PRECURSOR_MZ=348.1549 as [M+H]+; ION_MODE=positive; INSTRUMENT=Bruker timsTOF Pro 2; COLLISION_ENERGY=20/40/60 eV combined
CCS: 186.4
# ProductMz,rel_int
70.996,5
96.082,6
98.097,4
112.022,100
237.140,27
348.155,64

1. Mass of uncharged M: 347.1468
2. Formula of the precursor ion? C18H23FN3OS+
3. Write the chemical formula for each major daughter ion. 237.140 C13H18FN2O+, 98.097 C6H12N+, 96.082 C6H10N+
4. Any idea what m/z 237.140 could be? C13H18FN2O+
5. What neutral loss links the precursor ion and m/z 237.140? C5H5NS
6. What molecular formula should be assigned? C18H22FN3OS
7. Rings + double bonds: 9
8. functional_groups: amide; tertiary amine; benzene ring; piperidine; thiazole; aryl fluoride
9. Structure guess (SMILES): Cc1ncc(CN2CCC(NC(=O)c3ccccc3F)C(C)C2)s1
10. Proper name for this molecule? 2-fluoro-N-{3-methyl-1-[(2-methyl-1,3-thiazol-5-yl)methyl]piperidin-4-yl}benzamide
